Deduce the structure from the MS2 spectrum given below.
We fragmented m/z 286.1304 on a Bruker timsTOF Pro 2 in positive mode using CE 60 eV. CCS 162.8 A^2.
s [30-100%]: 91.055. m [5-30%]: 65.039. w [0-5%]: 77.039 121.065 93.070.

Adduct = [M+H]+
Formula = C14H15N5O2
Smiles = COc1ccccc1CN(C)c1nc(=O)c2cn[nH]c2[nH]1
Name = 6-{[(2-methoxyphenyl)methyl](methyl)amino}-1H,4H,7H-pyrazolo[3,4-d]pyrimidin-4-one
